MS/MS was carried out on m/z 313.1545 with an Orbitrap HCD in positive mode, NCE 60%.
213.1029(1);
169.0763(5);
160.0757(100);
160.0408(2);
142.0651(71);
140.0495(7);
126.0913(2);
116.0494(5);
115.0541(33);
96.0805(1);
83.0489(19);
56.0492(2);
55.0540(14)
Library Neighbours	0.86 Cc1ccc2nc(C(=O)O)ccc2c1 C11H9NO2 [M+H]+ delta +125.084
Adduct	[M+H]+
Formula	C18H20N2O3
Fragments	142.0651 C10H8N+, 83.0489 C5H7O+, 55.0540 C4H7+
Smiles	Cc1cc(C(=O)N2CCOCC23CCOC3)nc2ccccc12
